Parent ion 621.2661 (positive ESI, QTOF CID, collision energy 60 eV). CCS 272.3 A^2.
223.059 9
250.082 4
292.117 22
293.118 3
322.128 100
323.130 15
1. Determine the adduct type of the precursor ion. [2M+Na]+
2. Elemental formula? C15H17N5O2
3. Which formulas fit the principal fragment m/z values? 322.128 C15H17N5NaO2+; 292.117 C14H15N5NaO+; 223.059 C10H8N4NaO+
4. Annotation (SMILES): O=C(c1ncn(-c2ccccc2)n1)N1CC(NC2COC2)C1
